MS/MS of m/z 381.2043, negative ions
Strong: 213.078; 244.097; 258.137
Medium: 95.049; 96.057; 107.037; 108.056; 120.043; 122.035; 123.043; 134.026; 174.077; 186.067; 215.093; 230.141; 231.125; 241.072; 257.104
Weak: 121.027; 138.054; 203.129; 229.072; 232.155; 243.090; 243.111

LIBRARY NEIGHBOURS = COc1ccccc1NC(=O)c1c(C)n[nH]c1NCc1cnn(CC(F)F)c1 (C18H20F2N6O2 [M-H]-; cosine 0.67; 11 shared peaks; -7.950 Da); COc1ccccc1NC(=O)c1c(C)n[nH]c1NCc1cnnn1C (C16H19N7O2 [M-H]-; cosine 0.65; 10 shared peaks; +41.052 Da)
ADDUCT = [M-H]-
FORMULA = C20H26N6O2
SMILES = COc1ccccc1NC(=O)c1c(C)n[nH]c1NCc1ccnn1CC(C)C
INSTRUMENT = Bruker timsTOF Pro 2
COLLISION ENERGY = 40 eV
CCS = 197.6
